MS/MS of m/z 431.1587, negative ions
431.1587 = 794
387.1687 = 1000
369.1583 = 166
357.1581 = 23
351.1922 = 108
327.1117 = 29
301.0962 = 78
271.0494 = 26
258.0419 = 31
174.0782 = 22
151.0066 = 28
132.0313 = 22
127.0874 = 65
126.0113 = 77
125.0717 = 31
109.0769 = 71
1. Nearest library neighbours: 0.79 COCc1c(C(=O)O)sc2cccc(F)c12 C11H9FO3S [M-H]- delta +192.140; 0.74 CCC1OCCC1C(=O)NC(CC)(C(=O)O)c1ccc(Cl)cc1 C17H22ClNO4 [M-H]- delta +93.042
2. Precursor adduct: [M-H]-
3. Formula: C20H25ClN6O3
4. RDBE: 11
5. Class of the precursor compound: Imidazopyrimidines / Purines and purine derivatives
6. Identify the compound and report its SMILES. CC(C)C(CO)Nc1nc(Nc2ccc(C(=O)O)c(Cl)c2)c2ncn(C(C)C)c2n1
7. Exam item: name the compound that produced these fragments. Purvalanol B
8. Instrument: Orbitrap ID-X, MSn scans merged into one pseudo-MS2
9. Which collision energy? stepped or merged NCE 20/30/40/60
